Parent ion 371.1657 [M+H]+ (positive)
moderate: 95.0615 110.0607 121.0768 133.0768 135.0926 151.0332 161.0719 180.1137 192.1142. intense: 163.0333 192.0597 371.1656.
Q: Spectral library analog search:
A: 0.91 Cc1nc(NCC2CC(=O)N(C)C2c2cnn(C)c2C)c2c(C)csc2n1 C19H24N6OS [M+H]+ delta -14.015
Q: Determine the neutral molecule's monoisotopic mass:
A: 370.1576
Q: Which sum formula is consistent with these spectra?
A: C18H22N6OS
Q: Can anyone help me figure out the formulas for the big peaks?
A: 192.1142 C10H14N3O+; 192.0597 C9H10N3S+; 163.0333 C8H7N2S+
Q: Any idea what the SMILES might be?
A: C1(c2cnn(C)c2)C(CNc2nc(C)nc3scc(C)c23)CC(=O)N1C
Q: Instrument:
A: Bruker timsTOF Pro 2
Q: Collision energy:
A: stepped 20/40/60 eV
Q: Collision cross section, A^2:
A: 189.4
